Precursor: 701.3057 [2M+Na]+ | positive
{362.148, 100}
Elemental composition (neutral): C19H21N3O3
Can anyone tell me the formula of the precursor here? C38H42N6NaO6+
Top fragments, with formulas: 362.148 C19H21N3NaO3+
Rings/DBs: 11
Which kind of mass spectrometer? Bruker timsTOF Pro 2
CE: 20/40/60 eV combined
CCS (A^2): 257.7
